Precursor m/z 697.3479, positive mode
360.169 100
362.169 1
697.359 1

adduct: [2M+Na]+
neutral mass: 337.1790
formula: C20H23N3O2
fragments: 360.169 C20H23N3NaO2+
instrument: Bruker timsTOF Pro 2
collision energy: 20/40/60 eV combined
ccs: 246.4
